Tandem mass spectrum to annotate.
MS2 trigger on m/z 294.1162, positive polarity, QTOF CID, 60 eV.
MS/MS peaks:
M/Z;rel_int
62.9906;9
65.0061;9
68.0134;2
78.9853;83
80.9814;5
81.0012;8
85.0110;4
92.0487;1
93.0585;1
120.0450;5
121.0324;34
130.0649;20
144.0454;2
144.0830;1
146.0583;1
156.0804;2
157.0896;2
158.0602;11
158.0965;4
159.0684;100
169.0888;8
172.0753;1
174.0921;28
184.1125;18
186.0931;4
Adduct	[M+H]+
Formula	C15H19NO3S
Groups	benzene ring, pyridine
Smiles	O=S(C)(=O)CCCOc1cc(CC)nc2ccccc12
